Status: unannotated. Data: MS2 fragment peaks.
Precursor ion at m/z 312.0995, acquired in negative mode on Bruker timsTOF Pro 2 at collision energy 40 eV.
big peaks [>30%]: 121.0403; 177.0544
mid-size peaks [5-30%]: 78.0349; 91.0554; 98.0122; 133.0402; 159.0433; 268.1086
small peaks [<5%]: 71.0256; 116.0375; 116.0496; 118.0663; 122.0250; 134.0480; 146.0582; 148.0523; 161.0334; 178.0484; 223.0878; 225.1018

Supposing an [M-H]- ion, M works out to 312.0995 + 1.0073 = 313.1068 Da.
45 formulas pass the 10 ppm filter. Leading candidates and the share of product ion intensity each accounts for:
C16H15N3O4 +1.7 ppm, 99%
C13H16FN3O5 -2.0 ppm, 100%
C10H16N7O3P +5.0 ppm, 100%
C9H12FN9O3 +6.6 ppm, 100%
Coverage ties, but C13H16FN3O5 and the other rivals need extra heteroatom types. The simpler C16H15N3O4 is right (+1.7 ppm; RDBE 11).
Reading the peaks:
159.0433 C10H7O2-, loss of C6H7N3O2
133.0402 C7H5N2O-, loss of C9H9NO3
121.0403 C6H5N2O-, loss of C10H9NO3
98.0122 C3H2N2O2-, loss of C13H12NO2
78.0349 C5H4N-, loss of C11H10N2O4
These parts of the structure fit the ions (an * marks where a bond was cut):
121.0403 *NC(=O)c1ccnc(*)c1
98.0122 *C(=O)NC(*)C(N)=O
78.0349 *c1ccnc(*)c1
Structure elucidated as NC(=O)C(Cc1ccccc1)NC(=O)c1ccnc(C(=O)O)c1; its formula is C16H15N3O4.
